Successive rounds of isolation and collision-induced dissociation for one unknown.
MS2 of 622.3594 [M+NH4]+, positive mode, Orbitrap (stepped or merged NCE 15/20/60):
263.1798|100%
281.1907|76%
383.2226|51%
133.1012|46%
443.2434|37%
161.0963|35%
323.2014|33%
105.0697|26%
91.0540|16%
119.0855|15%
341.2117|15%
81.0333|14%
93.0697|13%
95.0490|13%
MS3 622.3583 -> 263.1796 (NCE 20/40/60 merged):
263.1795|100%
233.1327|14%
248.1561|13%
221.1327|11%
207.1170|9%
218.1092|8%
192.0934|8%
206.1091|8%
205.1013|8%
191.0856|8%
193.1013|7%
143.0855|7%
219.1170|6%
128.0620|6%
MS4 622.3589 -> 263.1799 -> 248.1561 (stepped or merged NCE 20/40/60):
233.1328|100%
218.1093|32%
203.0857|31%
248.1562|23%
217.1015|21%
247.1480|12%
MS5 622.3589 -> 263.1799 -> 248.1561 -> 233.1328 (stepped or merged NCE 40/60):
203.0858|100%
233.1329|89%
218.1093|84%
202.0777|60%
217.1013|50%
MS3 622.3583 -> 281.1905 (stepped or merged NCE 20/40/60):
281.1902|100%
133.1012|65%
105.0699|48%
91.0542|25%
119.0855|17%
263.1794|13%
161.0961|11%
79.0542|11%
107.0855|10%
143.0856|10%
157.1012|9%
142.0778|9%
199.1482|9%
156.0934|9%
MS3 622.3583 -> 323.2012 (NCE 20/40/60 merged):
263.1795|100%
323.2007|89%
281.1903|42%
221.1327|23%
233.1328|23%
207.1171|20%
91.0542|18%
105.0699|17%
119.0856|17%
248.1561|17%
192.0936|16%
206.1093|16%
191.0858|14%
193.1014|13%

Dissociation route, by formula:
C33H52NO10+ -(C11H25NO8)-> C22H27O2+
formula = C33H48O10
smiles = C=C1C(OC(C)=O)CCC2(C)C(OC(C)=O)C(OC(C)=O)C3=C(C)CC(OC(=O)C(C)CC)C(C(OC(C)=O)C12)C3(C)C
